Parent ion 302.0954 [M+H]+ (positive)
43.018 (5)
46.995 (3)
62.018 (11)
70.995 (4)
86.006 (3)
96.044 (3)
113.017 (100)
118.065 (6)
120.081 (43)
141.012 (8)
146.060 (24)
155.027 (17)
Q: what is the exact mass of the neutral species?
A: 301.0885
Q: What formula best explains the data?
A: C15H15N3O2S
Q: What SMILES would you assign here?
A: CC(=O)Nc1nc(CC(=O)N2CCc3ccccc32)cs1
Q: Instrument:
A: Orbitrap ID-X
Q: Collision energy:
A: NCE 60%
